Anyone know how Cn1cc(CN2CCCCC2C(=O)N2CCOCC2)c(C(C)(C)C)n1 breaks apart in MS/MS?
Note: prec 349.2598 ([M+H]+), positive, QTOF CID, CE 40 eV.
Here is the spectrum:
mz,intensity
151.1240,999
109.0768,179
97.0768,87
123.0923,27
Collision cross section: 189.3
